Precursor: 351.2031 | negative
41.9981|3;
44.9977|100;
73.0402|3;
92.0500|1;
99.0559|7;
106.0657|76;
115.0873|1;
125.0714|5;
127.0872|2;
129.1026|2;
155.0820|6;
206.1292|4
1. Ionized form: [M+HCOO]-
2. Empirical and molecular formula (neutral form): C16H26N4O2
3. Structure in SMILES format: c1ccccc1N(C)CCNC(=O)CNC(=O)C(N)C(C)C
4. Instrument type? Orbitrap ID-X
5. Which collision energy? 60% (normalized)
